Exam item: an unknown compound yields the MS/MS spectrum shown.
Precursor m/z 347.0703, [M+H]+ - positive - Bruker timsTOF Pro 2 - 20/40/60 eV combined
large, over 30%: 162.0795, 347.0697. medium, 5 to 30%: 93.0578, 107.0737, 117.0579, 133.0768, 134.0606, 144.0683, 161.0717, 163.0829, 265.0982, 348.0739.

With [M+H]+ as the ion type, we get M = 347.0703 - 1.0073 = 346.0630.
Of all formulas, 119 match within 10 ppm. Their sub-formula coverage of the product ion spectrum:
C15H12FN4O3P -0.2 ppm, 90%
C8H16ClFN6O4S +1.1 ppm, 90%
C13H15FN2O6S -1.3 ppm, 93%
C16H14N2O5S +2.0 ppm, 93%
C14H16F2N2O2S2 +2.6 ppm, 93%
Rather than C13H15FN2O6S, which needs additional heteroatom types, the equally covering C16H14N2O5S is selected (+2.0 ppm, RDBE 11).
Fragment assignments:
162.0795 C9H10N2O+, loss of C7H5O4S
161.0717 C9H9N2O+, loss of C7H6O4S
144.0683 C9H8N2+, loss of C7H7O5S
134.0606 C8H8NO+, loss of C8H7NO4S
133.0768 C8H9N2+, loss of C8H6O5S
117.0579 C8H7N+, loss of C8H8NO5S
107.0737 C7H9N+, loss of C9H6NO5S
93.0578 C6H7N+, loss of C10H8NO5S
Spectrum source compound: C1Cc2cc(NS(=O)(=O)c3ccc(C(=O)O)cc3)ccc2NC1=O, C16H14N2O5S.
